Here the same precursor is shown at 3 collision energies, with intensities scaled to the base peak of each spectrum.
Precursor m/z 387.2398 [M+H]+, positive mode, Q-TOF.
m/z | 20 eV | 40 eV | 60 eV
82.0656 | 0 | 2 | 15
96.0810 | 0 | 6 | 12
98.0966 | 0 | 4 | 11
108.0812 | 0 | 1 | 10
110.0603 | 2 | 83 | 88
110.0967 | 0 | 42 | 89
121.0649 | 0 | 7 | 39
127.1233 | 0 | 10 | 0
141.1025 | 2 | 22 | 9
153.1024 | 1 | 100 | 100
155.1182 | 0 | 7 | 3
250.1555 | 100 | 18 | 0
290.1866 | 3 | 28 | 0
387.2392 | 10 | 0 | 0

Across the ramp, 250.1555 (C13H20N3O2+) is the base peak at the low end and 153.1024 (C8H13N2O+) at the high end.
{"formula": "C21H30N4O3", "smiles": "Cc1nc(CN2CCC(CNC(=O)NCc3cccc(CO)c3)CC2)oc1C", "name": "3-({1-[(4,5-dimethyl-1,3-oxazol-2-yl)methyl]piperidin-4-yl}methyl)-1-{[3-(hydroxymethyl)phenyl]methyl}urea"}
